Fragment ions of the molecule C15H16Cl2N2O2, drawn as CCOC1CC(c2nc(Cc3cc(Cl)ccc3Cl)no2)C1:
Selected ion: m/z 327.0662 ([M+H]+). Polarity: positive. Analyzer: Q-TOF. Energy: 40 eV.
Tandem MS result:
81.034;2 "C5H5O+"
123.000;5 "C7H4Cl+"
158.977;100 "C7H5Cl2+"
166.030;12
184.980;3
192.009;11
200.999;2 "C8H7Cl2N2+"
203.038;2
217.053;3 "C12H10ClN2+"
CCS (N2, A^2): 166.6
